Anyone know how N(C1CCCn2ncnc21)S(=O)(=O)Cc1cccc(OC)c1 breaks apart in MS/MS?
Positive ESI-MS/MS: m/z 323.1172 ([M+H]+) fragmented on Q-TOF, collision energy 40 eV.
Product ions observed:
Product m/z	77.0388	78.0466	91.0547	106.0416	121.0657	185.0503
Height	6	2	20	2	100	2
label	C6H5+	C6H6+	C7H7+	C5H4N3+	C8H9O+	C6H9N4OS+
Ion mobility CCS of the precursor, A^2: 167.6
